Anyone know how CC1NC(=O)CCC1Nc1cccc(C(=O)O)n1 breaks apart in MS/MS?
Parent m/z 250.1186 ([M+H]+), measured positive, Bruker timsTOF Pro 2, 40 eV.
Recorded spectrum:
69.071 98
84.081 261
93.045 549
95.050 177
112.076 999
121.040 98
132.082 114
133.077 123
145.077 216
159.092 383
160.088 164
187.087 216
